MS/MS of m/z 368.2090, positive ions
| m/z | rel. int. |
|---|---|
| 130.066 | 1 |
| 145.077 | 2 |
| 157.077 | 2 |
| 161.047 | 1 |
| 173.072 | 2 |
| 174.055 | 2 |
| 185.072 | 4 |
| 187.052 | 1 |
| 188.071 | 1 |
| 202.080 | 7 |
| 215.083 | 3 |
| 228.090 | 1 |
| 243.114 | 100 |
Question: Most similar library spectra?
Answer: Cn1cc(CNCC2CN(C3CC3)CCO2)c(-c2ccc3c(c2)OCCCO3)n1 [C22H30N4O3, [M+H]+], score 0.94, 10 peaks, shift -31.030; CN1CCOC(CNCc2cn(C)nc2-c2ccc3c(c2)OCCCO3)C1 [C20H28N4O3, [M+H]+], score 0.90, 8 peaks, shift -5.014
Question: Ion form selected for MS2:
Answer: [M+H]+
Question: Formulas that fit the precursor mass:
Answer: C17H26FN5O3 (-0.7 ppm), C20H25N5O2 (+2.4 ppm), C16H30FNO7 (+3.0 ppm), C15H25F4N5O (+6.0 ppm), C17H26F5N3 (-8.1 ppm); 35 CHNOPSFCl formulas within 10 ppm
Question: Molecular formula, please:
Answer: C20H25N5O2
Question: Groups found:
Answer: secondary amine, benzene ring, pyrazole
Question: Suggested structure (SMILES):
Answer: Cc1cnn(CCNCc2cn(C)nc2-c2ccc3c(c2)OCCCO3)c1
Question: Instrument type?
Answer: Bruker timsTOF Pro 2
Question: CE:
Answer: stepped 20/40/60 eV
Question: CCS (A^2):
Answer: 192.6
